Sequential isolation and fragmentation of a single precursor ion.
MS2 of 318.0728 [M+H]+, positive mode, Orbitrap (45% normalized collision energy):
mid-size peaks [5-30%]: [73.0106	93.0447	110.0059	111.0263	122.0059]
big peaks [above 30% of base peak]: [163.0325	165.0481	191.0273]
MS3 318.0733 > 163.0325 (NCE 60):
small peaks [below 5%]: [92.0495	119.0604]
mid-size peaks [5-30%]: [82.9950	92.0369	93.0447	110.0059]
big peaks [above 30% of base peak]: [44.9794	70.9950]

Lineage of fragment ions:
C15H16N3OS2+ -(C7H9NOS)-> C8H7N2S+
Question: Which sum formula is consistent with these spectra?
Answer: C15H15N3OS2
Question: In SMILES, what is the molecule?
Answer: Cc1nc(-n2cccc2)sc1C(=O)NCCc1ccsc1
